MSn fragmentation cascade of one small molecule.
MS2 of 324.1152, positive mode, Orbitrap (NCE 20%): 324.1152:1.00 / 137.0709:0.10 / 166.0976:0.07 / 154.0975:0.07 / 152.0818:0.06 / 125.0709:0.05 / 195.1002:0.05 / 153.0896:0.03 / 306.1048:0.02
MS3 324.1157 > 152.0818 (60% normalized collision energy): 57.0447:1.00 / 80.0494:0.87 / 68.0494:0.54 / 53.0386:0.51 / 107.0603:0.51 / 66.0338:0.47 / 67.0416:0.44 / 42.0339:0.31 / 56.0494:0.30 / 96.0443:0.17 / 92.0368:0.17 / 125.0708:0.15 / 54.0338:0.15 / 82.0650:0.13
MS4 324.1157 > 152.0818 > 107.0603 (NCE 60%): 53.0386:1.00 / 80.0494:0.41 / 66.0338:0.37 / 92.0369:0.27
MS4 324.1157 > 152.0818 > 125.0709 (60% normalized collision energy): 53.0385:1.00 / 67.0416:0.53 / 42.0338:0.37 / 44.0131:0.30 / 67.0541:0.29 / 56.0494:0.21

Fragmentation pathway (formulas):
C15H16F2N3O3+ -(C8H6F2O2)-> C7H10N3O+ -(CH3NO)-> C6H7N2+
C15H16F2N3O3+ -(C8H6F2O2)-> C7H10N3O+ -(CHN)-> C6H9N2O+
adduct: [M+H]+
formula: C15H15F2N3O3
smiles: Cn1[nH]c(=O)c2c1CN(C(=O)COc1cc(F)cc(F)c1)CC2
